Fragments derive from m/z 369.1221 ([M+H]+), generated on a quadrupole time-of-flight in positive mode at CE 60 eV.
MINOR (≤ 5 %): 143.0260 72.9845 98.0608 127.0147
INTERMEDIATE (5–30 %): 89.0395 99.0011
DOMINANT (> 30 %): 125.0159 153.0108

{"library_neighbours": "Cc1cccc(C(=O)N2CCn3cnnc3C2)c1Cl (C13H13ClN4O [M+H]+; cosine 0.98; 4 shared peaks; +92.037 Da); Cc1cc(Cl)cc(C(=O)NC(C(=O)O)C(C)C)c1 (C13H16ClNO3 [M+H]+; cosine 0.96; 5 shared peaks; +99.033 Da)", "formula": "C17H21ClN2O5", "smiles": "CC(=O)N(CC(=O)O)CC1CN(C(=O)c2ccc(Cl)c(C)c2)CCO1"}
